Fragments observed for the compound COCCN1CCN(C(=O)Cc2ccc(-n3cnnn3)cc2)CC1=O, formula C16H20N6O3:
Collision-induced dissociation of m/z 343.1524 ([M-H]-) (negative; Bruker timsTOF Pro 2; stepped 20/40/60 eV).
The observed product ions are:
102.035 11 | 157.041 100 | 159.066 10
